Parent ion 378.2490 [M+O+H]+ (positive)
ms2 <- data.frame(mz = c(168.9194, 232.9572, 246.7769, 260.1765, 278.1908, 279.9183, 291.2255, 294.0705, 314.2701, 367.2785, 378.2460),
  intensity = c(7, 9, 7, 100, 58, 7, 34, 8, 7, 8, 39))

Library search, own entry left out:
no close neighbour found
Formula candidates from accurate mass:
C19H31N5O2 (-2.7 ppm), C17H30F3N5 (+4.1 ppm), C14H31N7O4 (+8.5 ppm); 12 CHNOPSFCl formulas within 10 ppm
Give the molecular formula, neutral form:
C19H31N5O2
Determine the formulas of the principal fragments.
260.1765 C15H22N3O+
Ring/double-bond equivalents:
7
Tentative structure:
COCc1cc(N2CCC(N3CCCNC3=O)CC2)nc(C(C)(C)C)n1
Name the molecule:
1-{1-[2-tert-butyl-6-(methoxymethyl)pyrimidin-4-yl]piperidin-4-yl}-1,3-diazinan-2-one
Instrument:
Bruker timsTOF Pro 2
Energy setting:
40 eV
CCS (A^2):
198.6
